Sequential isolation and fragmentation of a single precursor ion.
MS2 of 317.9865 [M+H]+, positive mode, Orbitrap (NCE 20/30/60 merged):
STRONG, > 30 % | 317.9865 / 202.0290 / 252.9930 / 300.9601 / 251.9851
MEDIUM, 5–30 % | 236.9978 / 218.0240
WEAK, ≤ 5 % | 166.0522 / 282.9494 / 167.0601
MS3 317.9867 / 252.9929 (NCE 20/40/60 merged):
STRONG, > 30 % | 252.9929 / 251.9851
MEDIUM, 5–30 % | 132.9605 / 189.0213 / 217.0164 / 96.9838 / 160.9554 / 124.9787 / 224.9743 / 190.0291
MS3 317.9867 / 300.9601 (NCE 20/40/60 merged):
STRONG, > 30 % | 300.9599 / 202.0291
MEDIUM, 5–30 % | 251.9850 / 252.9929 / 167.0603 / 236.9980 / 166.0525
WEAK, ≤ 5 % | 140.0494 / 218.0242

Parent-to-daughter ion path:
C11H10Cl2N3O2S+, minus H3N gives C11H7Cl2N2O2S+
{"formula": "C11H9Cl2N3O2S", "smiles": "NS(=O)(=O)c1cccnc1Nc1cccc(Cl)c1Cl"}
